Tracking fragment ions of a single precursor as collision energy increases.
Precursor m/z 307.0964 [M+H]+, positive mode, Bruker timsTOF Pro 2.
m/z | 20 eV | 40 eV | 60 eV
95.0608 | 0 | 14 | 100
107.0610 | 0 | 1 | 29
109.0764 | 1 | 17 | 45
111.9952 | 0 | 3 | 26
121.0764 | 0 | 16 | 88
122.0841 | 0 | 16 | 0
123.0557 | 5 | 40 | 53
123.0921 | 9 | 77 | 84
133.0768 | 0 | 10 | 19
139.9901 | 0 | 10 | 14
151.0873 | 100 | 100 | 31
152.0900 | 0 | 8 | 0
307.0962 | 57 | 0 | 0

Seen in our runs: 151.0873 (C8H11N2O+) tops the low-energy scan, 95.0608 (C5H7N2+) tops the high-energy scan.
Give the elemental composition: C14H15ClN4O2
Proposed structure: Cc1c[nH]c(C2(NC(=O)c3ccncc3Cl)CCOC2)n1
